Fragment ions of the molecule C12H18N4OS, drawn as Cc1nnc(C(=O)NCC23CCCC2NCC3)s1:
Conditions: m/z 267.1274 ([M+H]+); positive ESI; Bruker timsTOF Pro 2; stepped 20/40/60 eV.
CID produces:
30-100%: 167.119 [C9H15N2O+], 267.128 [C12H19N4OS+] | 5-30%: 77.039 [C6H5+], 79.055 [C6H7+], 91.055 [C7H7+], 95.086 [C7H11+], 101.018 [C3H5N2S+], 107.086 [C8H11+], 124.113 [C8H14N+] | 0-5%: 93.071 [C7H9+], 99.002 [C3H3N2S+], 105.071 [C8H9+], 110.097 [C7H12N+], 122.097 [C8H12N+], 126.997 [C4H3N2OS+], 150.092 [C9H12NO+], 156.023 [C5H6N3OS+], 238.101 [C11H16N3OS+]
